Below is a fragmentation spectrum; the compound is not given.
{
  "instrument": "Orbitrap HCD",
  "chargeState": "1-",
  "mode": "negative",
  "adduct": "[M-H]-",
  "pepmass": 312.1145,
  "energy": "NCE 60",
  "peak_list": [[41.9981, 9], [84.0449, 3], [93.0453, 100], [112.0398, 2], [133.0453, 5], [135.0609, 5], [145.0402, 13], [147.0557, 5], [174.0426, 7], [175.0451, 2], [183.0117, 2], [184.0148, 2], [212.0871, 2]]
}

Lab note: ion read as [M-H]-, so M = 312.1145 + 1.0073 = 313.1218 Da.
Tolerance 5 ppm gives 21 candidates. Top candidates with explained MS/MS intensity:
C10H13F2N9O +2.1 ppm, 92%
C17H16FN3O2 -2.8 ppm, 99%
C12H19N5O3S +2.9 ppm, 92%
C8H18F2N7O2P -3.2 ppm, 86%
Final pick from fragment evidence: C17H16FN3O2, at -2.8 ppm, RDBE 11.
Peak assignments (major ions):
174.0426 C9H6N2O2-, loss of C8H9FN
147.0557 C8H7N2O-, loss of C9H8FNO
145.0402 C8H5N2O-, loss of C9H10FNO
135.0609 C9H8F-, loss of C8H7N3O2
133.0453 C9H6F-, loss of C8H9N3O2
93.0453 C5H5N2-, loss of C12H10FNO2
41.9981 CNO-, loss of C16H15FN2O; cyanate
Matched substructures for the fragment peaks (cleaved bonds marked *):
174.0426 *C(=O)CC(*)C(=O)Nc1ccncc1
147.0557 *CC(*)C(=O)Nc1ccncc1
145.0402 *CC(*)C(=O)Nc1ccncc1
93.0453 *Nc1ccncc1
Solution: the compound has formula C17H16FN3O2 and SMILES C1(=O)CC(C(=O)Nc2ccncc2)C(c2ccc(F)cc2)N1C.
